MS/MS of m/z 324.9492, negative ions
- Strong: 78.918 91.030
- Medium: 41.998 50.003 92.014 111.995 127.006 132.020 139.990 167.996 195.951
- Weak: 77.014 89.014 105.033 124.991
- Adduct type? [M-H]-
- Formula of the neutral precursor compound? C11H8BrClN4O
- Loss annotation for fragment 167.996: C5H4BrN
- SMILES: O=C(NNc1cccc(Cl)n1)c1cncc(Br)c1
- Which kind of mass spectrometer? Orbitrap ID-X
- CE: 60% (normalized)
